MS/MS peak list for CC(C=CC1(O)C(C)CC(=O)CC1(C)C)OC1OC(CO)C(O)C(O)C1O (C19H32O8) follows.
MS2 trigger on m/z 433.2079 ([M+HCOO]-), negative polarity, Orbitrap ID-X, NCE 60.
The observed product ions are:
44.998 : 100, 153.092 : 12, 59.014 : 8, 71.014 : 6, 138.069 : 5, 85.029 : 3
